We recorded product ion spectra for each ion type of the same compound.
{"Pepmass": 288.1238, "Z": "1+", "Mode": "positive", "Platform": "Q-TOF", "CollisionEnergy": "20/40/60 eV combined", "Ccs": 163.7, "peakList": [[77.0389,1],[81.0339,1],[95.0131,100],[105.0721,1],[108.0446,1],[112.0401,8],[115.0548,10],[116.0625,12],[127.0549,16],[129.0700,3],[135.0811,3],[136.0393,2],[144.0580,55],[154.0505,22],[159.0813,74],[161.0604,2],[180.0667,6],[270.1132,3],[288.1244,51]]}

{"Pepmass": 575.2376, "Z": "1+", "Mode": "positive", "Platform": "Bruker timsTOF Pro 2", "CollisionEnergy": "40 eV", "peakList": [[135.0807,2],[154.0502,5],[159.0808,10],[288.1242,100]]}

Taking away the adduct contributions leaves 287.1165 from 288.1238 as [M+H]+; 287.1152 from 575.2376 as [2M+H]+.
Which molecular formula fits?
C16H17NO4
Note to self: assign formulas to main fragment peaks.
from the [M+H]+ precursor, 159.0813 C11H11O+; 154.0505 C7H8NO3+; 144.0580 C10H8O+; 127.0549 C10H7+; 95.0131 C5H3O2+
Best-matching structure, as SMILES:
COc1cccc(C2CC(O)CN2C(=O)c2ccco2)c1
